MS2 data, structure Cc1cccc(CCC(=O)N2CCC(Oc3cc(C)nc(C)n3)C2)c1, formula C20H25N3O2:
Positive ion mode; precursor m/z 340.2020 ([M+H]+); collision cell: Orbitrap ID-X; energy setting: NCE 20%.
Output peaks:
	m/z=70.0647, I=47 C4H8N+
	m/z=125.0704, I=100 C6H9N2O+
	m/z=165.1133, I=2
	m/z=216.1381, I=10 C14H18NO+
	m/z=340.2000, I=28 C20H26N3O2+
